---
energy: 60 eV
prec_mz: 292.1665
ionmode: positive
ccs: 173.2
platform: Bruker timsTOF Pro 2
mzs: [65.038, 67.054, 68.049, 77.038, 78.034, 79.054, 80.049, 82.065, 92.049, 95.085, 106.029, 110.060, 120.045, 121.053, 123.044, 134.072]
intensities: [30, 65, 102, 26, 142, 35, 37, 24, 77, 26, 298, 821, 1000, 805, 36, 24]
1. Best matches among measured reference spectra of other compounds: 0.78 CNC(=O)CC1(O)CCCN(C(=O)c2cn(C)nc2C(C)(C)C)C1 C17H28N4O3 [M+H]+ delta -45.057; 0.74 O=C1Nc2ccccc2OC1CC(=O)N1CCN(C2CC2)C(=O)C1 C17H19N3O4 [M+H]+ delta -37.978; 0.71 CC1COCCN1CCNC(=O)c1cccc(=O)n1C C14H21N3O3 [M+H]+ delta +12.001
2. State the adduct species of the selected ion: [M+H]+
3. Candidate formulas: C15H21N3O3 (+3.2 ppm), C10H21F4N3O2 (+7.7 ppm), C10H19F2N7O (-9.2 ppm); 15 CHNOPSFCl formulas within 10 ppm
4. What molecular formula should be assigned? C15H21N3O3
5. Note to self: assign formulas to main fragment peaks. 110.060 C6H8NO+; 92.049 C6H6N+; 80.049 C5H6N+; 68.049 C4H6N+; 67.054 C5H7+
6. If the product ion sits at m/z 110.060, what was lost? C9H14N2O2
7. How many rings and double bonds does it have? 7
8. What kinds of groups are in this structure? furan
9. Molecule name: 5-(2,5-dimethylfuran-3-yl)-N-[(4-methyloxan-4-yl)methyl]-1,3,4-oxadiazol-2-amine
10. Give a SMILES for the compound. Cc1cc(-c2nnc(NCC3(C)CCOCC3)o2)c(C)o1
